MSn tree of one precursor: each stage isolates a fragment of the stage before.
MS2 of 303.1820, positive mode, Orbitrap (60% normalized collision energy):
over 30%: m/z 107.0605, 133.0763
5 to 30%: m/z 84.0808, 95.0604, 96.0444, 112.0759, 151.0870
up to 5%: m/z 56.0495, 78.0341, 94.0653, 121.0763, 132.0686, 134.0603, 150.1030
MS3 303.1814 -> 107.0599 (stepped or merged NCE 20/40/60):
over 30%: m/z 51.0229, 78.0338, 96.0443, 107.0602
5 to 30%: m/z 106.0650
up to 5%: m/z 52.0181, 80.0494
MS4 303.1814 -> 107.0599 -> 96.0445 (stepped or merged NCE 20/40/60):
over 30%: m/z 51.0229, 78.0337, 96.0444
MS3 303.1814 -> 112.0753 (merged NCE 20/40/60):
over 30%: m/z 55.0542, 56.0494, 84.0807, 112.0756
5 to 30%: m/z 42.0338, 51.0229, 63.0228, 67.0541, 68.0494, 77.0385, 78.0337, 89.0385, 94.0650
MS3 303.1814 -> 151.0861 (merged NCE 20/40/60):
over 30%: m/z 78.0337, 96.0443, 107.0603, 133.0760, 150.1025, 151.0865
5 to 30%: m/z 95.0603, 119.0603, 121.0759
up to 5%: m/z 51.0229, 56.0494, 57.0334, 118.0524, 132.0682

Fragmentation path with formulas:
C16H23N4O2+ -(C10H16N2O2)-> C6H7N2+
C16H23N4O2+ -(C10H13N3O)-> C6H10NO+
C16H23N4O2+ -(C8H12N2O)-> C8H11N2O+
Adduct	[M+H]+
Formula	C16H22N4O2
Smiles	CC(=O)N1CCC(C(=O)NC2CN(c3ccccn3)C2)CC1
